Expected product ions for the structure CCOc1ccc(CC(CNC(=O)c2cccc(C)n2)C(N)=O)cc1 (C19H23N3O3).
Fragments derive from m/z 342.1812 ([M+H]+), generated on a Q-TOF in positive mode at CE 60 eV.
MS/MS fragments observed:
77.0400(12), 79.0556(9), 92.0506(53), 103.0554(9), 105.0710(42), 107.0502(100), 115.0552(6), 120.0457(5), 131.0499(3), 133.0661(28),
135.0811(9), 161.0604(5)
